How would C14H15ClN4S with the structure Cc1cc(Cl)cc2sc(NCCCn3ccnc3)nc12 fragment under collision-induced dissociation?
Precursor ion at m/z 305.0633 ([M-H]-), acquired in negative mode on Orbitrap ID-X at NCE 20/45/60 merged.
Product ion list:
> 305.063[100]
> 196.994[12]
> 195.986[20]
> 160.009[4]
> 67.030[72]
